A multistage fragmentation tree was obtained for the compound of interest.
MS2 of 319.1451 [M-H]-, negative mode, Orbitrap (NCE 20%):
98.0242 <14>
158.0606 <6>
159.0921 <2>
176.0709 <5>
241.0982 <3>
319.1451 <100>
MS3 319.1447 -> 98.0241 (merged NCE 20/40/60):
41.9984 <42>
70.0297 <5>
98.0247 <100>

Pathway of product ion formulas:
C20H19N2O2- -(C16H15N)-> C4H4NO2-
Formula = C20H20N2O2
Smiles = O=C(CCC(=O)c1ccccc1)NCCc1c[nH]c2ccccc12
